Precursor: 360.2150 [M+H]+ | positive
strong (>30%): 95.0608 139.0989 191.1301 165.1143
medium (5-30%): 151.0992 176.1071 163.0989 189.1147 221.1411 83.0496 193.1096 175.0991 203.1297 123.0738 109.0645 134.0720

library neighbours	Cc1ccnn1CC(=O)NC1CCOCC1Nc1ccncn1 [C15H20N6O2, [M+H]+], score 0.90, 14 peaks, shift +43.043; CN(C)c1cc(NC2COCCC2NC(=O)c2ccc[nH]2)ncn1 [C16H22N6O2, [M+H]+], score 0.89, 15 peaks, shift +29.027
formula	C17H25N7O2
precursor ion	C17H26N7O2+
groups	amide, pyrazole, pyrimidine
smiles	CN(C)c1cc(NC2COCCC2NC(=O)Cc2cnn(C)c2)ncn1
instrument	Bruker timsTOF Pro 2
collision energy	60 eV
ccs	183.7
